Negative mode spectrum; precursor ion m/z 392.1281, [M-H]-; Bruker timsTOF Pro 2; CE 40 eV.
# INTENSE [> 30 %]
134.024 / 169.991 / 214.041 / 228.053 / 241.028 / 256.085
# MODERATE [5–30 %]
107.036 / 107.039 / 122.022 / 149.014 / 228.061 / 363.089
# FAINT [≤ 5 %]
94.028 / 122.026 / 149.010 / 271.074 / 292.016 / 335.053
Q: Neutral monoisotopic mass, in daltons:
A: 393.1358
Q: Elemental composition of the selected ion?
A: C18H22N3O5S-
Q: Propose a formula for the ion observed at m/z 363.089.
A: C16H17N3O5S-
Q: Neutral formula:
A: C18H23N3O5S
Q: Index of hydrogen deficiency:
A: 9
Q: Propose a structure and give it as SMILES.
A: CCOc1ccc(NC(=O)c2cccnc2OCC)cc1S(=O)(=O)N(C)C
